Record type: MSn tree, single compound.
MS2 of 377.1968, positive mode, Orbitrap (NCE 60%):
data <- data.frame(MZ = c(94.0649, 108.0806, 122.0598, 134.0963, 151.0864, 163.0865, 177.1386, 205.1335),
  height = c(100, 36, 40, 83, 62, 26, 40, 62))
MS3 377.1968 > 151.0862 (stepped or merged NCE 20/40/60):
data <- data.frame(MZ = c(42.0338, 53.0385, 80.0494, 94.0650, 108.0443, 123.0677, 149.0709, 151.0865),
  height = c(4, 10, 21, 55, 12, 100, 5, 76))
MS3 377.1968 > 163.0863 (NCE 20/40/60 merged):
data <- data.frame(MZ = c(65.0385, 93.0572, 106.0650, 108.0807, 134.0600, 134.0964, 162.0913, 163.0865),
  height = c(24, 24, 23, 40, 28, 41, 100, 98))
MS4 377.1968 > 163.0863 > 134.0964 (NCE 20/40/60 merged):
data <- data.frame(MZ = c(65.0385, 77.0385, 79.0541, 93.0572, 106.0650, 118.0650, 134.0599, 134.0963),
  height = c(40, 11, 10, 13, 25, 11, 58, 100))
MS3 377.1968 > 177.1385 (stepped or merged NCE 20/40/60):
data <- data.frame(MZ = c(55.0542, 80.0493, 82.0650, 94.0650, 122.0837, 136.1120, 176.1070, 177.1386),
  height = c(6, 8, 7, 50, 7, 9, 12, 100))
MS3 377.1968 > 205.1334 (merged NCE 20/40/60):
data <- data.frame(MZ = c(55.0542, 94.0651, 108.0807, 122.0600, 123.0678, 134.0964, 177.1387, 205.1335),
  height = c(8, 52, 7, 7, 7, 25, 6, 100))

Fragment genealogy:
C22H25N4O2+ -(C14H14N2O)-> C8H11N2O+
C22H25N4O2+ -(C13H14N2O)-> C9H11N2O+
C22H25N4O2+ -(C11H8N2O2)-> C11H17N2+
C22H25N4O2+ -(C10H8N2O)-> C12H17N2O+
- Which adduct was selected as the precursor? [M+H]+
- Deduce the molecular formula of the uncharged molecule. C22H24N4O2
- Translate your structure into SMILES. Cn1ccc(CN2CCC(n3nc(-c4ccccc4)ccc3=O)CC2)cc1=O
